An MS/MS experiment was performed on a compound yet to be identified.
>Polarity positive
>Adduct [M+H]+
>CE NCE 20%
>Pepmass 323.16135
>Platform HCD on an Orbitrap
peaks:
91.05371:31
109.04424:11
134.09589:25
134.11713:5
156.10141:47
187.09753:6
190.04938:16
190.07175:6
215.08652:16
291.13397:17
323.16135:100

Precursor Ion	C17H19N6O+
Diagnostic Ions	91.05371 = benzyl/tropylium
Formula	C17H18N6O
Rdbe	12
Groups	lactam, aniline nitrogen, benzene ring, piperazine, pyrazole, pyrimidine
Smiles	Cn1ncc2c(N3CCN(Cc4ccccc4)C(=O)C3)ncnc21
